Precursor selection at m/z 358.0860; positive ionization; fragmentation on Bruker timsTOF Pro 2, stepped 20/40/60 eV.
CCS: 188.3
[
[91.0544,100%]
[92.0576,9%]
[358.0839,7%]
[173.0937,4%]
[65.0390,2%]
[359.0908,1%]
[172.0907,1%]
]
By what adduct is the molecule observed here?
[M+H]+
Formula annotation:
C17H15N3O4S
Identify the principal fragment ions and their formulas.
91.0544 C7H7+
Seeing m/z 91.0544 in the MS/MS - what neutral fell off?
C10H9N3O4S
Deduced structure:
O=C(O)c1ccc(S(=O)(=O)Nc2cnn(Cc3ccccc3)c2)cc1
